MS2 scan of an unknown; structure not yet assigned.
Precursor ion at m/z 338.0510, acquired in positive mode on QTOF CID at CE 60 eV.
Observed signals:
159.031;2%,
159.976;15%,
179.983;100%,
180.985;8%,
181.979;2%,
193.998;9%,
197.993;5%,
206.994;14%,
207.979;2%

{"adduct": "[M+H]+", "neutral_mass": "337.0441", "precursor_ion": "C12H12ClF3N3O3+", "fragments": "206.994 C7H3ClF3N2+; 179.983 C6H2ClF3N+; 159.976 C6HClF2N+", "formula": "C12H11ClF3N3O3", "rdbe": "7", "groups": "amide, pyridine, trifluoromethyl, aryl chloride", "smiles": "NC(=O)C1(NC(=O)c2ncc(C(F)(F)F)cc2Cl)CCOC1"}
